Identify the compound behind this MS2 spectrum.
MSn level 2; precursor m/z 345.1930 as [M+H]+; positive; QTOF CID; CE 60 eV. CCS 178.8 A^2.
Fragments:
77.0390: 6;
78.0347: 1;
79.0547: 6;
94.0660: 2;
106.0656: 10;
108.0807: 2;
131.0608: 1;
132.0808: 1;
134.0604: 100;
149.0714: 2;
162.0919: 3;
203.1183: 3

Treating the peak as [M+H]+ leaves a neutral of 345.1930 - 1.0073 = 344.1857 Da.
Taking C18H24N4O3 from the 42 candidates at 10 ppm (+2.6 ppm error, RDBE 9).
The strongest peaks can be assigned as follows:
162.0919 C10H12NO+, loss of C8H13N3O2
134.0604 C8H8NO+, loss of C10H17N3O2
106.0656 C7H8N+, loss of C11H17N3O3
77.0390 C6H5+, loss of C12H20N4O3
Confirmed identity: 2-cyclobutyl-1-methyl-N-[(3S,4S)-4-[(1-methyl-1H-pyrazol-4-yl)oxy]oxolan-3-yl]-1H-pyrrole-3-carboxamide, C18H24N4O3, Cn1cc(OC2COCC2NC(=O)c2ccn(C)c2C2CCC2)cn1
